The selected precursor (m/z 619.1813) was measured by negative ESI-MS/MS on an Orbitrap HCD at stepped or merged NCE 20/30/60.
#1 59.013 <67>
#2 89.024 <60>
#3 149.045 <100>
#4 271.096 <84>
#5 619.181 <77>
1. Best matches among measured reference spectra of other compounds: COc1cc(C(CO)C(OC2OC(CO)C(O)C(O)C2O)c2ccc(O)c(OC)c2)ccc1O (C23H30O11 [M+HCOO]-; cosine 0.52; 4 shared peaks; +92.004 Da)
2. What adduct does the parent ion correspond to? [M+Cl]-
3. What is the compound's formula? C27H36O14
4. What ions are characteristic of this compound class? 59.013 = acetate or sugar cross-ring ion
5. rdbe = 10
6. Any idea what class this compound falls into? Benzopyrans
7. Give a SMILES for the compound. COc1c2c(cc3oc(C)cc(=O)c13)OC(C(C)(C)OC1OC(COC3OCC(O)(CO)C3O)C(O)C(O)C1O)C2
